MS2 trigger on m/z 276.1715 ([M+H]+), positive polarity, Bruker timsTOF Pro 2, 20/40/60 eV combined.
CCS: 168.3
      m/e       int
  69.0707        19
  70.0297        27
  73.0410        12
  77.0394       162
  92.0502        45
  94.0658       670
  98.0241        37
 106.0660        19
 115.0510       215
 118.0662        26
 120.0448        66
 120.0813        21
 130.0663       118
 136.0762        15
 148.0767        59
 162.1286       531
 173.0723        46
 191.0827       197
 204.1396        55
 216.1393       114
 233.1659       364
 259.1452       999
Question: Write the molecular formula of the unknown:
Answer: C15H21N3O2
Question: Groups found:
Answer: amide; urea; benzene ring
Question: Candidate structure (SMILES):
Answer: NC(=O)NCCC(=O)N(CC1CCC1)c1ccccc1
Question: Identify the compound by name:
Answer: 3-(carbamoylamino)-N-(cyclobutylmethyl)-N-phenylpropanamide
